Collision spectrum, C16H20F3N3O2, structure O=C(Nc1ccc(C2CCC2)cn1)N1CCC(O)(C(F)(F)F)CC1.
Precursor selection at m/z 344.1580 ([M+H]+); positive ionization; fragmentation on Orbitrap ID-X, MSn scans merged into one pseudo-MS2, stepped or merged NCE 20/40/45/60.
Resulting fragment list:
Mass	Abund	assignment
51.0229	216	C4H3+
77.0385	252
78.0338	190	C5H4N+
95.0491	202
96.0444	285	C5H6NO+
104.0494	570	C7H6N+
122.0600	329
132.0619	122	C6H8F2N+
147.0552	999	C8H7N2O+
152.0681	119	C6H9F3N+
170.0787	193	C6H11F3NO+
175.0867	387	C10H11N2O+
